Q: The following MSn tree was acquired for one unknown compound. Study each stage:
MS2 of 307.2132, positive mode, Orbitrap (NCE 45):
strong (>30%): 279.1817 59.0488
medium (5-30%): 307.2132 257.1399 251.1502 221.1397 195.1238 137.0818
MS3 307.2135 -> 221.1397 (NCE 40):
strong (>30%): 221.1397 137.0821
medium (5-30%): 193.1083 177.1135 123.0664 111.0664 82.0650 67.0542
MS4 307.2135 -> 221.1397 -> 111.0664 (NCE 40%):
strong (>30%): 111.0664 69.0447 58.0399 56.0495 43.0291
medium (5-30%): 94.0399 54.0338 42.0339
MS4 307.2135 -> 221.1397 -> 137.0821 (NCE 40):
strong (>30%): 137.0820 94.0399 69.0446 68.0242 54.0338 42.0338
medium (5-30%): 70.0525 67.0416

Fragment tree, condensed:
C16H27N4O2+ -(C5H10O)-> C11H17N4O+ -(C7H10O)-> C4H7N4+
C16H27N4O2+ -(C5H10O)-> C11H17N4O+ -(C5H8O)-> C6H9N4+
1. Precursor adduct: [M+H]+
2. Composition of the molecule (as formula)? C16H26N4O2
3. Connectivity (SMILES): COCCn1c(C2CCC2)nnc1N1CCOC2(CCC2)C1
